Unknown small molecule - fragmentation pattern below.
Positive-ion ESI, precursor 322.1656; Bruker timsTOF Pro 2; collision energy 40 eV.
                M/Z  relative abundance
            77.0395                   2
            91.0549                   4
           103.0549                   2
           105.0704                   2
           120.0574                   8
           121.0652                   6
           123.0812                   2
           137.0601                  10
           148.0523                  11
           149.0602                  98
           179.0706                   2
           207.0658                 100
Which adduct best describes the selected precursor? [M+H]+
Predicted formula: C17H23NO5
Structure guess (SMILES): O1CCC(C)N(C(=O)c2cc(C)c(OCC(=O)O)c(C)c2)CC1
